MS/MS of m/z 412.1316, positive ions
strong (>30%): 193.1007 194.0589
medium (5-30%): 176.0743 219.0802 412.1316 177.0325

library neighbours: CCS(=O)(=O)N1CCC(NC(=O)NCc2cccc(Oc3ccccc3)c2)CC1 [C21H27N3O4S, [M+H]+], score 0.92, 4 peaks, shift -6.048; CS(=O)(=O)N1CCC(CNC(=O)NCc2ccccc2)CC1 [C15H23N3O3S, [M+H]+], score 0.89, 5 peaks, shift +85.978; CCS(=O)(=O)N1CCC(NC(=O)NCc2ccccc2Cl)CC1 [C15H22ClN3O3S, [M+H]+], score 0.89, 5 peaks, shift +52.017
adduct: [M+H]+
neutral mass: 411.1240
formula: C16H21F4N3O3S
smiles: CCS(=O)(=O)N1CCC(NC(=O)NCc2ccc(F)cc2C(F)(F)F)CC1
instrument: Orbitrap ID-X
collision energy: NCE 15
